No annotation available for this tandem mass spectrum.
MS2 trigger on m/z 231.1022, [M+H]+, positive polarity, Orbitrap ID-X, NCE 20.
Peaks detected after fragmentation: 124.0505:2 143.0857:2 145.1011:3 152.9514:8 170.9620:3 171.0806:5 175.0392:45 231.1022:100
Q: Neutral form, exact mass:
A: 230.0943
Q: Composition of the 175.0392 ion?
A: C10H7O3+
Q: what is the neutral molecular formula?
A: C14H14O3
Q: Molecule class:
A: Phenylpropanoids and polyketides > Coumarins and derivatives > Hydroxycoumarins
Q: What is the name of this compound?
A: Demethylsuberosin
Q: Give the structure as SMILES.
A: CC(C)=CCc1cc2ccc(=O)oc2cc1O
Q: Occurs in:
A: Angelica gigas, Brosimum rubescens, among others
